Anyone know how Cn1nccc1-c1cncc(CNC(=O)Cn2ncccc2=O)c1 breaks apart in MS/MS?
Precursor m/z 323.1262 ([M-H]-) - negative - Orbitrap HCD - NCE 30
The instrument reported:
41.9980 3 CNO-
81.0213 31
82.0292 15
95.0244 3 C4H3N2O-
109.0401 100 C5H5N2O-
